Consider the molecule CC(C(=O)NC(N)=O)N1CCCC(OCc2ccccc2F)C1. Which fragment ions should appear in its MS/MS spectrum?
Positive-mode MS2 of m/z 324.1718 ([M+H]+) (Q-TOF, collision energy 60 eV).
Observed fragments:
128.1075:36 126.0914:26 110.0969:274 109.0451:999 96.0812:36 84.0815:92 83.0301:116 82.0659:85
